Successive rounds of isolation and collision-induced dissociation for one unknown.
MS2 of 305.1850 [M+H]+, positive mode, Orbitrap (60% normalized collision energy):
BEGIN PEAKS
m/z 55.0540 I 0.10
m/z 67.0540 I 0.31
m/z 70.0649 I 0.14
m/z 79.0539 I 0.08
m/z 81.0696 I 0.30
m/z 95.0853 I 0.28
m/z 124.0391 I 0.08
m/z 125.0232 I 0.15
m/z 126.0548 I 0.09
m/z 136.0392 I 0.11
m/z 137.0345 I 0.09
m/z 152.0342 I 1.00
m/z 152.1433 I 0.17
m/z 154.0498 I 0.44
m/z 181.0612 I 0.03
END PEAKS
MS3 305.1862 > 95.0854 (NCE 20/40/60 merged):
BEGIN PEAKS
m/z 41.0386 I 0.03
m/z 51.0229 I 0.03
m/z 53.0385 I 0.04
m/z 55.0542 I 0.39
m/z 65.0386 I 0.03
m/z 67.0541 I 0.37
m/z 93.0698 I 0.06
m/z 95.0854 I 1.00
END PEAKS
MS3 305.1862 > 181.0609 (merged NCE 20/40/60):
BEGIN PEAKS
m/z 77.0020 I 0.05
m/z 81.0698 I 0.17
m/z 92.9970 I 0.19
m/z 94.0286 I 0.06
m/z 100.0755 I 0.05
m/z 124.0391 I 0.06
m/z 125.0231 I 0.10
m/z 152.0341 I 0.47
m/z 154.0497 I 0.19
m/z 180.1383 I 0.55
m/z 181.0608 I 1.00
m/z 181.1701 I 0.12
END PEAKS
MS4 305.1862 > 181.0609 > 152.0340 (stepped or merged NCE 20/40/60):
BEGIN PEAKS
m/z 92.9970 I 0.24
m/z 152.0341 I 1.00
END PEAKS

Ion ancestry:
C17H25N2O3+ -(C10H14N2O3)-> C7H11+
C17H25N2O3+ -(C9H16)-> C8H9N2O3+ -(CH3N)-> C7H6NO3+
Q: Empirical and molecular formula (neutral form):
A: C17H24N2O3
Q: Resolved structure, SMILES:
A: COc1cc(=O)[nH]cc1C(=O)N1CCCC1C1CCCCC1
